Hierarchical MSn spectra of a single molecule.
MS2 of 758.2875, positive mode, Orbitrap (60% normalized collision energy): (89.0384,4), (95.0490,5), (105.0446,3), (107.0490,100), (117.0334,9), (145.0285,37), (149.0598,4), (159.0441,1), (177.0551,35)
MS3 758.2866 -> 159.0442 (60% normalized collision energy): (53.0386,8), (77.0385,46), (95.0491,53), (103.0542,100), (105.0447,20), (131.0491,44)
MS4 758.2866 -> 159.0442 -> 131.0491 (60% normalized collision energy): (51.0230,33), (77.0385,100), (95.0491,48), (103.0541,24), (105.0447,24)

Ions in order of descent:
C34H48NO18+ -(C24H41NO16)-> C10H7O2+ -(CO)-> C9H7O+
- Which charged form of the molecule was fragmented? [M+NH4]+
- Formula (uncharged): C34H44O18
- What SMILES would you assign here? COc1cc(C=CC(=O)OC(C)(C)C(OC2OC(CO)C(O)C(O)C2O)C(=O)OCc2ccc(OC3OC(CO)C(O)C(O)C3O)cc2)ccc1O
